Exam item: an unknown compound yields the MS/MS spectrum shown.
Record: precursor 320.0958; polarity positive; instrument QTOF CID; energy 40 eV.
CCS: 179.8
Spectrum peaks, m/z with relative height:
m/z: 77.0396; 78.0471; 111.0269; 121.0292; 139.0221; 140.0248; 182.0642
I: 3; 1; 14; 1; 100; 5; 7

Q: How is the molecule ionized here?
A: [M+H]+
Q: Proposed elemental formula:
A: C16H17NO4S
Q: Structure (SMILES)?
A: C(CNC(=O)c1cc(C)sc1C)Oc1ccc(C(=O)O)cc1
